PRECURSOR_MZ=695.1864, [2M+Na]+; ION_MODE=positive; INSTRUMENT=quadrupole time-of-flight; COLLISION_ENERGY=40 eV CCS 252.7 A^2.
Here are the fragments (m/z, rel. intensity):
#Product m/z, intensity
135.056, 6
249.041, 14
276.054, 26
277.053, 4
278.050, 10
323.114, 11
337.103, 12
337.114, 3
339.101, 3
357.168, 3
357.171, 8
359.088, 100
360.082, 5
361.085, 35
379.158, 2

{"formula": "C15H17ClN4O3", "fragments": "359.088 C15H17ClN4NaO3+; 135.056 C7H7N2O+", "smiles": "O=C(NCCO)c1ccc(NCc2noc(C3CC3)n2)cc1Cl", "name": "2-chloro-4-{[(5-cyclopropyl-1,2,4-oxadiazol-3-yl)methyl]amino}-N-(2-hydroxyethyl)benzamide"}
